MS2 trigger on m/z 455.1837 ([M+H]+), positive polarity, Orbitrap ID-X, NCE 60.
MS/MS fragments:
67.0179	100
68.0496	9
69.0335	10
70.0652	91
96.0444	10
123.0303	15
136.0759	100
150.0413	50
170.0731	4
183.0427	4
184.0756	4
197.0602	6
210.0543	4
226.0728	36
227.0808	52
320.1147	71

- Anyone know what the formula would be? C25H22N6O3
- Groups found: amide, benzene ring, pyrrolidine, imidazole, pyrimidine, alkyne
- SMILES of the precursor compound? O(c1ccccc1)c1ccc(-n2c(=O)n(C3CCN(C(=O)C#CC)C3)c3ncnc(N)c32)cc1
- Which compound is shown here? Tirabrutinib
